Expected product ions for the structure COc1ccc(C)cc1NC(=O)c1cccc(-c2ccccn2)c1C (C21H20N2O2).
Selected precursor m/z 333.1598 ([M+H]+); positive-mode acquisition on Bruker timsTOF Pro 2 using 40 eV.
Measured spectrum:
167.074 = 32 (C12H9N+), 168.082 = 37 (C12H10N+), 196.076 = 100 (C13H10NO+)
CCS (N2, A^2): 192.4
